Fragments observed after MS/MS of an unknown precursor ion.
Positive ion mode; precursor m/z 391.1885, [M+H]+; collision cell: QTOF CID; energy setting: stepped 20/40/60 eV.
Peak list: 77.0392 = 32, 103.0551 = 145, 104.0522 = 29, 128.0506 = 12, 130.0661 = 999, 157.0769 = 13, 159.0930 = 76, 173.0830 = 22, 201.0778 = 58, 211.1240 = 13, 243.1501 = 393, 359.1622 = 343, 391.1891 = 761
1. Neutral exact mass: 390.1804
2. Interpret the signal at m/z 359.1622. C20H19N6O+
3. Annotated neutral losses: CH4O (methanol) to 359.1622
4. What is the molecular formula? C21H22N6O2
5. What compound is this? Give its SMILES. n1oc(C2(OC)CCN(Cc3ccc(C#N)cc3C)CC2)nc1-c1cnccn1
